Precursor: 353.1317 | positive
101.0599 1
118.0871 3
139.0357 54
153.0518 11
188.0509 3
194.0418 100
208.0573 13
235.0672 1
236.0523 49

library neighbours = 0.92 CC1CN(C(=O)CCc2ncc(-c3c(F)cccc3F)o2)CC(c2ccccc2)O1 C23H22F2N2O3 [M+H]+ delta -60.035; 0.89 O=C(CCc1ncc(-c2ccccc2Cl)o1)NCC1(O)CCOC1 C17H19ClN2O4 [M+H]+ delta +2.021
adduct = [M+H]+
neutral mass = 352.1235
formula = C17H18F2N2O4
rdbe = 9
smiles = O=C(CCc1ncc(-c2c(F)cccc2F)o1)NCC1COCCO1
name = 3-[5-(2,6-difluorophenyl)-1,3-oxazol-2-yl]-N-[(1,4-dioxan-2-yl)methyl]propanamide
instrument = Bruker timsTOF Pro 2
collision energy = 40 eV
ccs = 186.6
